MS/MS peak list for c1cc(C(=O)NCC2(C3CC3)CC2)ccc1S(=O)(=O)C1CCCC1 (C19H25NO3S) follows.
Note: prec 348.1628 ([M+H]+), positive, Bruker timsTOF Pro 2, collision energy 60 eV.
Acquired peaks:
	76.031 | 4%
	92.026 | 2%
	93.034 | 22%
	104.026 | 22%
	121.029 | 100%
	168.996 | 8%
CCS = 191.6
